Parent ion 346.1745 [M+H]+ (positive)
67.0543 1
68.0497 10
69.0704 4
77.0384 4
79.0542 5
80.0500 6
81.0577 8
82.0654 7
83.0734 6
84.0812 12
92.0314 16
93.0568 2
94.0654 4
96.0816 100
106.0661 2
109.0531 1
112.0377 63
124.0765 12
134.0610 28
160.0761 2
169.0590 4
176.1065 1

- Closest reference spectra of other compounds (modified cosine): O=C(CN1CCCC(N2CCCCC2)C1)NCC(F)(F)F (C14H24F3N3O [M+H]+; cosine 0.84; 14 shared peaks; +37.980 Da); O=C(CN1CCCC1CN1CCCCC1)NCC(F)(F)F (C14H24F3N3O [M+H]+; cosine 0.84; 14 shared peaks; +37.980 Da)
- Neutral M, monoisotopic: 345.1664
- Formula: C16H22F3N3O2
- Formula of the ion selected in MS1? C16H23F3N3O2+
- Assign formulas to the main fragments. 112.0377 C3H5F3N+, 96.0816 C6H10N+, 92.0314 C3H4F2N+, 84.0812 C5H10N+, 82.0654 C5H8N+, 81.0577 C5H7N+, 80.0500 C5H6N+, 68.0497 C4H6N+
- In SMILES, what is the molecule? COc1cccc(NC2CCN(CC(=O)NCC(F)(F)F)CC2)c1
- Instrument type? Bruker timsTOF Pro 2
- Energy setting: 60 eV
- CCS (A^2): 178.7
